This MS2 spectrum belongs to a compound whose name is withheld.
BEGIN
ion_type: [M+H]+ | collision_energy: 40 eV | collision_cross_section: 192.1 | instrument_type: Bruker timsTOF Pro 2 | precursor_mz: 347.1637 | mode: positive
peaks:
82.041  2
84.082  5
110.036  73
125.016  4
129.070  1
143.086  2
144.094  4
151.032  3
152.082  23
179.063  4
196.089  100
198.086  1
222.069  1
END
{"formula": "C18H23ClN4O", "name": "4-(3-chlorophenyl)-N-[1-(propan-2-yl)-1H-pyrazol-3-yl]piperidine-1-carboxamide", "smiles": "CC(C)n1ccc(NC(=O)N2CCC(c3cccc(Cl)c3)CC2)n1"}
